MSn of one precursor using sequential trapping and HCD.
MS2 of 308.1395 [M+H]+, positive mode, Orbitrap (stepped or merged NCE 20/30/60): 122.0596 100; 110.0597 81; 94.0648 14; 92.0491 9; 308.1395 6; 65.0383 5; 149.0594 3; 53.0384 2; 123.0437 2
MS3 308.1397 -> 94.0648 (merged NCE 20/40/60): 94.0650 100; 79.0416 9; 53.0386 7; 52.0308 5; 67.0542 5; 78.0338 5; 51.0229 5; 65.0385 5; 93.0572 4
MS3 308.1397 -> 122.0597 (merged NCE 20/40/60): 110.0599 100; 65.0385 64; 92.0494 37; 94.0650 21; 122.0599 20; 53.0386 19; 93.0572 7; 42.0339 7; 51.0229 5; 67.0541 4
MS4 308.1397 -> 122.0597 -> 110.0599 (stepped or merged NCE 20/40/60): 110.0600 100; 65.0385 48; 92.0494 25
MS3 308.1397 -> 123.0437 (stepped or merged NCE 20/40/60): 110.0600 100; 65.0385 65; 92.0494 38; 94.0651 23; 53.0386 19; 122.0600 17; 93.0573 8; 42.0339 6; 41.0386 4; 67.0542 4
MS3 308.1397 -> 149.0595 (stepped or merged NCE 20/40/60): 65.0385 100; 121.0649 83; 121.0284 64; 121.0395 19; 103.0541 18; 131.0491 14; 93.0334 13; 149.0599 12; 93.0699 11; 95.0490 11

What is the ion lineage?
C18H18N3O2+ -(C12H10N2O2)-> C6H8N+
C18H18N3O2+ -(C11H10N2O)-> C7H8NO+ -(C)-> C6H8NO+
What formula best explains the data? C18H17N3O2
Which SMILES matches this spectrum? COc1ncccc1CN(C)C(=O)c1nccc2ccccc12
Name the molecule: N-[(2-METHOXYPYRIDIN-3-YL)METHYL]-N-METHYLISOQUINOLINE-1-CARBOXAMIDE
